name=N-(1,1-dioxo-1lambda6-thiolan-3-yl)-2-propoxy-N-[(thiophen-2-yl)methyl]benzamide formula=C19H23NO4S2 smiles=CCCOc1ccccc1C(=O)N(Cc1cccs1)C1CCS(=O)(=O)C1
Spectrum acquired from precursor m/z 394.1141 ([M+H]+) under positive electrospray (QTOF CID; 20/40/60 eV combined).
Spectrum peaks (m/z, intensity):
ProductMz	intensity (%)
97.011	100
107.050	2
121.030	6
163.076	10
Collision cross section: 187.0
